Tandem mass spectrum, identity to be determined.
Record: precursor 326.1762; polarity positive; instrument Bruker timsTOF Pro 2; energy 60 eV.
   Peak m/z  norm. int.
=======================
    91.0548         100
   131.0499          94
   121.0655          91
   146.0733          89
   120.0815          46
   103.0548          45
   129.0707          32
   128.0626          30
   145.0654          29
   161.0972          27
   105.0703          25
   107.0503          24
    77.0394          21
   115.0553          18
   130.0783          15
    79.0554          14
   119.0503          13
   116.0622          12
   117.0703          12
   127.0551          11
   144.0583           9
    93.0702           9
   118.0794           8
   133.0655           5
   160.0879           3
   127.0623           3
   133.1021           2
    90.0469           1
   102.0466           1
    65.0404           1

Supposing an [M+H]+ ion, M works out to 326.1762 - 1.0073 = 325.1689 Da.
My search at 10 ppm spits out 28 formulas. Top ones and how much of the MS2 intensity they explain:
C20H23NO3 +3.5 ppm, 98%
C14H24N5O2P +6.6 ppm, 100%
C15H21F2N5O -7.7 ppm, 100%
Tie-break: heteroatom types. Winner C20H23NO3 (+3.5 ppm, RDBE 10); runner-up C14H24N5O2P needs more element kinds.
Formulas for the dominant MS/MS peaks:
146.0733 C10H10O+, loss of C10H14NO2
131.0499 C9H7O+, loss of C11H17NO2
121.0655 C8H9O+, loss of C12H15NO2
120.0815 C8H10N+, loss of C12H14O3; phenylalanine immonium
91.0548 C7H7+, loss of C13H17NO3; benzyl/tropylium
Fragment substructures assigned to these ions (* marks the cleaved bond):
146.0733 *Oc1cccc2c1CCC(*)C2
131.0499 *C(=O)C(*)Cc1ccccc1
120.0815 *NC(*)Cc1ccccc1
91.0548 *Cc1ccccc1
It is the C20H23NO3 compound drawn as COc1cccc2c1CCC(NC(Cc1ccccc1)C(=O)O)C2.
